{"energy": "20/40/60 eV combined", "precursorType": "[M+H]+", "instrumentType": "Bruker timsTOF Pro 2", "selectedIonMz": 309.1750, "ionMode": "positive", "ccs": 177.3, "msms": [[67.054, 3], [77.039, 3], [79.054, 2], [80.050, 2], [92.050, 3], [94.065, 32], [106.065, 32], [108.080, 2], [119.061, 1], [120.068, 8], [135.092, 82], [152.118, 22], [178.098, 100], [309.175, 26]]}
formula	C15H24N4OS
smiles	CSC1CCC(NC(=O)NCc2cccc(N(C)C)n2)C1
